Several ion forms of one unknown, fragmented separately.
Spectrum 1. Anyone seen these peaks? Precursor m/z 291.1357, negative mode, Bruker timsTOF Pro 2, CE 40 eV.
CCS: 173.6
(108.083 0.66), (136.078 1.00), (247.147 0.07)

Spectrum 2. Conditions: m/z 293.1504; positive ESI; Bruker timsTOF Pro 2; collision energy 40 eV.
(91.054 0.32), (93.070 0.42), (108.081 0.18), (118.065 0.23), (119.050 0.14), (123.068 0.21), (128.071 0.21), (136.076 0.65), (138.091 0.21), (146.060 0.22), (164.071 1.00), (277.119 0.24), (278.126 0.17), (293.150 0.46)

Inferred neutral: 292.1430 from 291.1357 as [M-H]-; 292.1431 from 293.1504 as [M+H]+
formula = C15H20N2O4
fragments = from the [M+H]+ precursor, 277.119 C14H17N2O4+; 164.071 C9H10NO2+; 146.060 C9H8NO+; 136.076 C8H10NO+; 118.065 C8H8N+
smiles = CC(C)c1cc(C(=O)N2CC(C)C(C(=O)O)C2)cc(O)n1
